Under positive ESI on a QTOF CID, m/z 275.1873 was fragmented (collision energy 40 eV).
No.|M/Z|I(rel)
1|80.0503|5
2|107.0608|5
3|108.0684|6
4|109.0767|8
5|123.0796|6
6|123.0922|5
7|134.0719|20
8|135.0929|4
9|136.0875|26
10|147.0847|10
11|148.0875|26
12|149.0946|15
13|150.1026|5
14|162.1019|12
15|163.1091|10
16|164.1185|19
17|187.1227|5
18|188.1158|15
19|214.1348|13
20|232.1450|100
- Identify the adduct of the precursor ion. [M+H]+
- Formulas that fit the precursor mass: C15H22N4O (+2.4 ppm), C14H27ClN2O (-4.3 ppm), C10H22F4N4 (+7.2 ppm), C8H19FN10 (+8.0 ppm); 9 CHNOPSFCl formulas within 10 ppm
- Elemental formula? C15H22N4O
- Structural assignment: CN1CCc2ncnc(N3CCC(O)(C4CC4)C3)c2C1
